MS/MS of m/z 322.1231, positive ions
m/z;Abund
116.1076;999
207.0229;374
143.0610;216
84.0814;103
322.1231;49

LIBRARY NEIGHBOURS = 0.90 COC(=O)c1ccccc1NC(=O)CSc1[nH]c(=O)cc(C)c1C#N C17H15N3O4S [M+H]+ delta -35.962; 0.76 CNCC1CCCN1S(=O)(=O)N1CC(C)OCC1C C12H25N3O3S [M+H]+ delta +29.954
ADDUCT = [M+H]+
NEUTRAL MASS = 321.1147
CANDIDATE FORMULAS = C15H19N3O3S (+3.5 ppm), C15H19F4NS (-5.0 ppm), C12H23N3O3S2 (-7.0 ppm); 53 CHNOPSFCl formulas within 10 ppm
FORMULA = C15H19N3O3S
SMILES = COC1CCN(S(=O)(=O)Nc2cccc3cccnc23)CC1
INSTRUMENT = Bruker timsTOF Pro 2
COLLISION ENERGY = 20 eV
CCS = 170.3
